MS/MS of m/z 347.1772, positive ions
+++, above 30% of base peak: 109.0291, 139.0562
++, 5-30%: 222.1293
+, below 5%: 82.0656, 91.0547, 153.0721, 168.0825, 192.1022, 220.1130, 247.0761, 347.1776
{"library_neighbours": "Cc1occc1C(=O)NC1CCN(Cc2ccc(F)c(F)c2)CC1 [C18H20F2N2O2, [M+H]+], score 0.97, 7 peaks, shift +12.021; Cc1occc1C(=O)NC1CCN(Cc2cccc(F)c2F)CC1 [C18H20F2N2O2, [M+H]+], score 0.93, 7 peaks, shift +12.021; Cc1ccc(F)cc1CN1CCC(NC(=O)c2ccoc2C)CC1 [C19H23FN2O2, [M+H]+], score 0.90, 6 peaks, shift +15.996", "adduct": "[M+H]+", "formula": "C19H23FN2O3", "fragments": "222.1293 C13H17FNO+; 192.1022 C11H14NO2+; 139.0562 C8H8FO+", "smiles": "COc1cc(F)cc(CN2CCC(NC(=O)c3ccoc3C)CC2)c1", "instrument": "Bruker timsTOF Pro 2", "collision_energy": "40 eV", "ccs": "181.7"}
